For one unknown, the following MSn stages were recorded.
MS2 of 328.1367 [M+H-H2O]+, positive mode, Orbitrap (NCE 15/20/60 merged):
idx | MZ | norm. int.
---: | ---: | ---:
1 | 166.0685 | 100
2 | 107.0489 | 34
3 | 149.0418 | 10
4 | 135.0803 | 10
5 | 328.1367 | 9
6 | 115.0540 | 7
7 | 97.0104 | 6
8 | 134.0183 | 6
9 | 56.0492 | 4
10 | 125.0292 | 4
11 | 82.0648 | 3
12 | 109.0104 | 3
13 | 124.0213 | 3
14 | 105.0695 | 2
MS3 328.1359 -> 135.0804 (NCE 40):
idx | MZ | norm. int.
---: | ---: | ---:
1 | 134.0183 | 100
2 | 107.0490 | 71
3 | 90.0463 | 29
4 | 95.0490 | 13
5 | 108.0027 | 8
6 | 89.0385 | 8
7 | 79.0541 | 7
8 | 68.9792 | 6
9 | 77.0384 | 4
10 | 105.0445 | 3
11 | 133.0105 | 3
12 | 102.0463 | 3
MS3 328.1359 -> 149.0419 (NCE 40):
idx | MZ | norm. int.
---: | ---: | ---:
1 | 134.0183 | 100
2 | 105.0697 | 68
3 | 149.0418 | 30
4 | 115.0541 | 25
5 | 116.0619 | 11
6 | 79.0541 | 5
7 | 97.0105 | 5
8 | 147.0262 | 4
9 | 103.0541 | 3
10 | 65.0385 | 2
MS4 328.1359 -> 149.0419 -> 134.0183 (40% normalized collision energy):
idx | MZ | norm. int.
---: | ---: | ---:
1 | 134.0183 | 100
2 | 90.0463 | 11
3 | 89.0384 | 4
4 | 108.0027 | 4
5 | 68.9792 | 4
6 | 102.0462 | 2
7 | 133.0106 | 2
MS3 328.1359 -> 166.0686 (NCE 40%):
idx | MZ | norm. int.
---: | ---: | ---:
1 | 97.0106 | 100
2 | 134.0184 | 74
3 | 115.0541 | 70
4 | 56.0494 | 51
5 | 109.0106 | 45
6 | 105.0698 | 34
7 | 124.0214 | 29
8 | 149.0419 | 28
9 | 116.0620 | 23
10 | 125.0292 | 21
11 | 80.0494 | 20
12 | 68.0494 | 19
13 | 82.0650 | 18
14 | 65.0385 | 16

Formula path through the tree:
C19H22NO2S+ -(C10H11NOS)-> C9H11O+
C19H22NO2S+ -(C10H13NO2)-> C9H9S+ -(CH3)-> C8H6S+
C19H22NO2S+ -(C10H10O2)-> C9H12NS+
1. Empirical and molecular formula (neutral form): C19H23NO3S
2. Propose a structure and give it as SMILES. CCOc1ccc(CC(=O)NCC(O)(c2cccs2)C2CC2)cc1
